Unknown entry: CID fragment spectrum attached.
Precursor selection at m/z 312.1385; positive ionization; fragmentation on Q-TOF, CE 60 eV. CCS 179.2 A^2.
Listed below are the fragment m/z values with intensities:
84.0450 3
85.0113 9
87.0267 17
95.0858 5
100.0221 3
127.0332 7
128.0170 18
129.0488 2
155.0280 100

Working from [M+H]+: M = 312.1385 - 1.0073 = 311.1312 Da.
Mass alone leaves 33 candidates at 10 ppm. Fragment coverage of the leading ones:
C14H21N3O3S +2.8 ppm, 100%
C13H23ClFNO4 +4.0 ppm, 65%
C12H23FNO5P +4.6 ppm, 65%
C8H22N7O2PS +6.1 ppm, 100%
C9H19F2N7OS -8.9 ppm, 100%
Equal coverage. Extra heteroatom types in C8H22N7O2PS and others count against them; C14H21N3O3S stands (+2.8 ppm, RDBE 6).
Annotated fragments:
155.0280 C6H7N2OS+, loss of C8H15NO2
127.0332 C5H7N2S+, loss of C9H15NO3
100.0221 C4H6NS+, loss of C10H16N2O3
95.0858 C7H11+, loss of C7H11N3O3S
Give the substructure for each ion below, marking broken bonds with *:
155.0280 *C(=O)Nc1nc(C)c(C)s1
127.0332 *Nc1nc(C)c(C)s1
95.0858 *CC1(*)CCCCC1
The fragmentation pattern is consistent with Cc1nc(NC(=O)C(=O)NCC2(O)CCCCC2)sc1C, formula C14H21N3O3S.
